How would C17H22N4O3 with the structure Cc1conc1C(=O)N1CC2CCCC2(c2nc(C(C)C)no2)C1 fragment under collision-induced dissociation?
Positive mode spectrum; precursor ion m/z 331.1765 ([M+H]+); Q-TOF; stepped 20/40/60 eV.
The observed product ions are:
Ion m/z: 331.177; 219.114; 110.024; 191.119; 93.070; 110.097; 81.070; 91.055; 163.124; 77.039
Abundance: 1.00; 0.39; 0.34; 0.08; 0.04; 0.04; 0.03; 0.03; 0.03; 0.02
